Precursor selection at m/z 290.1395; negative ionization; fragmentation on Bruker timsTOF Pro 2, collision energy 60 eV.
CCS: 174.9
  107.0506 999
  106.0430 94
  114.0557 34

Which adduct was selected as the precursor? [M-H]-. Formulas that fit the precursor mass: C16H21NO4 (-1.0 ppm), C17H22FNS (+3.7 ppm), C9H18FN7O3 (+4.3 ppm), C14H18FN5O (-9.5 ppm); 17 CHNOPSFCl formulas within 10 ppm. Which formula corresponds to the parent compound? C16H21NO4. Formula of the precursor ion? C16H20NO4-. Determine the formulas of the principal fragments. 114.0557 C5H8NO2-; 107.0506 C7H7O-; 106.0430 C7H6O-. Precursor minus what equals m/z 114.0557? C11H12O2. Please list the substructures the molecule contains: carboxylic acid, amide, benzene ring, pyrrolidine. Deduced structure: Cc1ccccc1OCCCC(=O)N1CCC(C(=O)O)C1. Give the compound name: 1-[4-(2-methylphenoxy)butanoyl]pyrrolidine-3-carboxylic acid.
